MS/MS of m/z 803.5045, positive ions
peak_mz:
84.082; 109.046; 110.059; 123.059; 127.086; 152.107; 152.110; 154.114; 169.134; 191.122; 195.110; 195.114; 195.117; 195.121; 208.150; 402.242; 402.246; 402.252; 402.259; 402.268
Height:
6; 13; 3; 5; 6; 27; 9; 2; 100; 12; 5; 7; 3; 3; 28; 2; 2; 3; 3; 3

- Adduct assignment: [2M+H]+
- Neutral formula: C23H32FN3O2
- Write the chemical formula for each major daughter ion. 208.150 C13H19FN+; 191.122 C13H16F+; 169.134 C9H17N2O+; 152.107 C9H14NO+; 127.086 C6H11N2O+; 123.059 C8H8F+; 84.082 C5H10N+
- Proposed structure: O=C(NCC1(c2cccc(F)c2)CCCCC1)NC1CCN(C(=O)C2CC2)CC1
- What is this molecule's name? 1-(1-cyclopropanecarbonylpiperidin-4-yl)-3-{[1-(3-fluorophenyl)cyclohexyl]methyl}urea
- Which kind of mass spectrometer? Bruker timsTOF Pro 2
- Energy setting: 60 eV
- CCS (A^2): 283.6
